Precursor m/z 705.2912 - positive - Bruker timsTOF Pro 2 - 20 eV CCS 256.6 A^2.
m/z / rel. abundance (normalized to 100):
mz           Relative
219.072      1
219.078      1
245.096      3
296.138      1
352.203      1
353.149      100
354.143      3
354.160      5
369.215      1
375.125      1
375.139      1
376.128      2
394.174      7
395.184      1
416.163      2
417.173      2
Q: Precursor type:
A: [2M+H]+
Q: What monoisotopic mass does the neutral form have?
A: 352.1423
Q: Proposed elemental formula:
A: C20H20N2O4
Q: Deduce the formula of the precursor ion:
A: C40H41N4O8+
Q: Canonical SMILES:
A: CC(NC(=O)c1cccc(N2C(=O)CCC2=O)c1)c1ccccc1OC
